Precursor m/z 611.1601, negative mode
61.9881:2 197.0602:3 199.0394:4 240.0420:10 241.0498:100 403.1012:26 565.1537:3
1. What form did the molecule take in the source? [M+HCOO]-
2. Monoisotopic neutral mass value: 566.1636
3. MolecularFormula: C26H30O14
4. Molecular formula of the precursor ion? C27H31O16-
5. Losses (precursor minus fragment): CH2O2 (formic acid from the adduct) to 565.1537
6. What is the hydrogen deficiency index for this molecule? 12
7. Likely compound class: Phenylpropanoids and polyketides / 2-arylbenzofuran flavonoids
8. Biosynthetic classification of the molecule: Shikimates and Phenylpropanoids; Isoflavonoids
9. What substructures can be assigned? phenol, alcohol, glycoside, benzene ring, furan
10. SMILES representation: OCC1OC(Oc2cc(O)cc(-c3cc4ccc(OC5OC(CO)C(O)C(O)C5O)cc4o3)c2)C(O)C(O)C1O
11. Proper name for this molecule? Mulberroside F
12. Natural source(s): Morus alba
13. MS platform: Orbitrap ID-X
14. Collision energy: stepped or merged NCE 15/20/60
